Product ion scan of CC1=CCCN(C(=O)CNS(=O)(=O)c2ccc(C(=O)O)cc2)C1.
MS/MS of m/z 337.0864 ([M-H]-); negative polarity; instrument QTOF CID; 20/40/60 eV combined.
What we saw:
>30%	293.0975 [C14H17N2O3S-], 337.0871 [C15H17N2O5S-], 141.0015 [C6H5O2S-]
5-30%	156.0127 [C6H6NO2S-], 92.0508 [C6H6N-]
<5%	77.0398 [C6H5-]
